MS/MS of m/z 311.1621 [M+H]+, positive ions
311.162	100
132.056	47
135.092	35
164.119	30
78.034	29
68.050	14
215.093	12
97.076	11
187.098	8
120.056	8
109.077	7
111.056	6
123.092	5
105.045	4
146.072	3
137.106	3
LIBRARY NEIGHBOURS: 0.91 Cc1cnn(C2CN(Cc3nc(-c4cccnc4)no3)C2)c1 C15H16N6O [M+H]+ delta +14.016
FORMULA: C16H18N6O
NAME: 3-(5-{[3-(3,5-dimethyl-1H-pyrazol-1-yl)azetidin-1-yl]methyl}-1,2,4-oxadiazol-3-yl)pyridine
SMILES: Cc1cc(C)n(C2CN(Cc3nc(-c4cccnc4)no3)C2)n1
INSTRUMENT: Bruker timsTOF Pro 2
COLLISION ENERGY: stepped 20/40/60 eV
CCS: 171.4
